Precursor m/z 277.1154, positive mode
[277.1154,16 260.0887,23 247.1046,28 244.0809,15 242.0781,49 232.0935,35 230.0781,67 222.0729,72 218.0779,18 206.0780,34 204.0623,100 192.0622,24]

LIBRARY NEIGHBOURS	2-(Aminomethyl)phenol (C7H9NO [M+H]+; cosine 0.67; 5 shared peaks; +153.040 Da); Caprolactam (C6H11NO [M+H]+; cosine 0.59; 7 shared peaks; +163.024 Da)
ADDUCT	[M+H]+
NEUTRAL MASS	276.1074
FORMULA	C15H14F2N2O
FRAGMENTS	247.1046 C14H13F2N2+; 242.0781 C15H10F2N+; 232.0935 C14H12F2N+; 230.0781 C14H10F2N+; 222.0729 C12H10F2NO+; 206.0780 C12H10F2N+; 204.0623 C12H8F2N+; 192.0622 C11H8F2N+
NEUTRAL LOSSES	CH2O (formaldehyde) to 247.1046
GROUPS	primary amine; benzene ring; pyridine; aryl fluoride
SMILES	NC1CCOC1c1cncc(-c2cc(F)cc(F)c2)c1
NAME	rac-(2R,3S)-2-[5-(3,5-difluorophenyl)pyridin-3-yl]oxolan-3-amine
INSTRUMENT	Orbitrap ID-X
COLLISION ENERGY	NCE 45%
